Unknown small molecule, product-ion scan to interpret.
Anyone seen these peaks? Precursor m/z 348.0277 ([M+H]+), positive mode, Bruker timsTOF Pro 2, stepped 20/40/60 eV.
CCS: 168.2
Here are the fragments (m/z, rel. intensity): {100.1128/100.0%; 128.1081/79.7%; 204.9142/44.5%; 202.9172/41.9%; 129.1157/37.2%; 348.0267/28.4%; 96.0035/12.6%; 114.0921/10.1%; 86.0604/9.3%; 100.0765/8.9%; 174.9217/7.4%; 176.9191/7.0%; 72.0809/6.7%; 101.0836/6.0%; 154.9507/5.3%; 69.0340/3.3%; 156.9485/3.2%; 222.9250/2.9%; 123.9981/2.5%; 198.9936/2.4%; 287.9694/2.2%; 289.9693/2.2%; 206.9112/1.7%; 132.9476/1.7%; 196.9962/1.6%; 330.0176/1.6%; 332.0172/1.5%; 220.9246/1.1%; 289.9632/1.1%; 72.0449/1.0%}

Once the [M+H]+ adduct is accounted for, M = 348.0277 - 1.0073 = 347.0204 Da.
Allowing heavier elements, C13H18BrNO3S fits at +3.9 ppm (RDBE 5).
Proposed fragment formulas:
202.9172 C6H4BrOS+, loss of C7H15NO2
129.1157 C7H15NO+, loss of C6H4BrO2S
128.1081 C7H14NO+, loss of C6H5BrO2S
100.1128 C6H14N+, loss of C7H5BrO3S
96.0035 C5H4S+, loss of C8H15BrNO3
The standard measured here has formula C13H18BrNO3S and structure CCCNC(=O)C(C)(C)S(=O)(=O)c1ccc(Br)cc1.
